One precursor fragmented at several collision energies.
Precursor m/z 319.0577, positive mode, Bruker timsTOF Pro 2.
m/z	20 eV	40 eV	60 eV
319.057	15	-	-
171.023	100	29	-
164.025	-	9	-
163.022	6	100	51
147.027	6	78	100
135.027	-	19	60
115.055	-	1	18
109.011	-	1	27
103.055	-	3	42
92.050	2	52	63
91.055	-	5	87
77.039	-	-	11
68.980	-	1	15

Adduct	[M+H]+
Fragments	147.027 C9H7S+, 135.027 C8H7S+, 92.050 C6H6N+, 77.039 C6H5+
Formula	C15H14N2O2S2
Name	2-methyl-N-[(pyridin-2-yl)methyl]-1-benzothiophene-3-sulfonamide
Smiles	Cc1sc2ccccc2c1S(=O)(=O)NCc1ccccn1
